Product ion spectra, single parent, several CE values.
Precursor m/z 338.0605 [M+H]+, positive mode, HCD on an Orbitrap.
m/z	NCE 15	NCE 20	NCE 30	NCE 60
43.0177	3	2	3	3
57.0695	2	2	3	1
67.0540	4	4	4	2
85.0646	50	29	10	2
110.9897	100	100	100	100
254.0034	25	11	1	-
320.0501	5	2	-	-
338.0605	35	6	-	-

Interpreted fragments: 254.0034 C11H9ClNO2S+; 110.9897 C5H3OS+; 85.0646 C5H9O+
Molecular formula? C16H16ClNO3S
SMILES: O=C(Nc1cc(Cl)ccc1OCC1CCCO1)c1cccs1
